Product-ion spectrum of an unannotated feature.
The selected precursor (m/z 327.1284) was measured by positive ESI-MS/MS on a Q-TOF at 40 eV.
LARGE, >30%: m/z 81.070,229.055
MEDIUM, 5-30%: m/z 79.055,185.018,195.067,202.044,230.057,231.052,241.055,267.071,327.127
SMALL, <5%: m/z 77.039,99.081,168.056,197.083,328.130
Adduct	[M+H]+
Neutral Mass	326.1201
Formula	C17H18N4OS
Rdbe	11
Groups	thioether, benzene ring, pyrazole, pyrimidine
Smiles	c1nn(-c2ccccc2)c2ncnc(SCC3CCCCO3)c12
